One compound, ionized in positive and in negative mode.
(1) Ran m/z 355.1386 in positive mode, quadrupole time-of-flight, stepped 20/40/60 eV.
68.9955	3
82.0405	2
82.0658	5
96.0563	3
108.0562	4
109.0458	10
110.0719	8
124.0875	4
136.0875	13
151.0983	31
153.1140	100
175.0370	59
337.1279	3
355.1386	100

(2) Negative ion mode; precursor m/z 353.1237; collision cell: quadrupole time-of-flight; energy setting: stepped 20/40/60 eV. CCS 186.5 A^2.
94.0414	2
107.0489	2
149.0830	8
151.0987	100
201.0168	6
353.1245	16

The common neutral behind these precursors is 354.1313 from 355.1386 as [M+H]+; 354.1310 from 353.1237 as [M-H]-.
Which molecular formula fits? C16H17F3N4O2
Major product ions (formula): from the [M+H]+ precursor, 175.0370 C8H6F3O+; 153.1140 C7H13N4+; 151.0983 C7H11N4+; 136.0875 C7H10N3+; 82.0658 C5H8N+
Best-matching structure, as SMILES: O=C(Cc1ccc(OC(F)(F)F)cc1)N1CCC(c2nnc[nH]2)CC1
